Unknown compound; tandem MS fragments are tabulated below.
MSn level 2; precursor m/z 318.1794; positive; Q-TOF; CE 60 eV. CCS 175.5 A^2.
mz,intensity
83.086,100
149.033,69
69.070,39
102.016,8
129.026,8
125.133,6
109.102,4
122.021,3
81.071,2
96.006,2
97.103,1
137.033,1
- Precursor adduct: [M+H]+
- What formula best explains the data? C15H22F3N3O
- Connectivity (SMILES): CC1CCC(C)(C(=O)NCc2nc(C(F)(F)F)c[nH]2)C1(C)C
